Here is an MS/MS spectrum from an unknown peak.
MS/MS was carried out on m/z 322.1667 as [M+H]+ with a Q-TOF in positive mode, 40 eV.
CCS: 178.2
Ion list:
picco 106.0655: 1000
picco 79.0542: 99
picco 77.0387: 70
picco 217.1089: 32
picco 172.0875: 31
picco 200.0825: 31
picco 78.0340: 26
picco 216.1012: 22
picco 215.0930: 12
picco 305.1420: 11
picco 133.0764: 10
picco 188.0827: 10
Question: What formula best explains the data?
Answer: C18H19N5O
Question: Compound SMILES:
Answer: Cc1cnn(-c2ccc(C(N)=O)cc2NCc2cccnc2C)c1
